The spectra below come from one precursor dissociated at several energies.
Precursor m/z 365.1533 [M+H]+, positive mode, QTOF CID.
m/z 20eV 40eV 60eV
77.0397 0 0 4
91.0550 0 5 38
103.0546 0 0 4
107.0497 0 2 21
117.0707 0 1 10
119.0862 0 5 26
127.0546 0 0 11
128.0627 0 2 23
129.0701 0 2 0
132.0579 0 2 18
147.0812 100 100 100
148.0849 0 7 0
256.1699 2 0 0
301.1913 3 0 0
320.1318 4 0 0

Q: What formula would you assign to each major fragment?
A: 147.0812 C10H11O+; 132.0579 C9H8O+; 128.0627 C10H8+; 127.0546 C10H7+; 119.0862 C9H11+; 107.0497 C7H7O+; 91.0550 C7H7+
Q: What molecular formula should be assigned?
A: C18H24N2O4S
Q: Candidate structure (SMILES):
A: NC(=O)C1C2CCCC2CN1S(=O)(=O)CCc1ccc2c(c1)CCO2
Q: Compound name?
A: 2-[2-(2,3-dihydro-1-benzofuran-5-yl)ethanesulfonyl]-octahydrocyclopenta[c]pyrrole-1-carboxamide
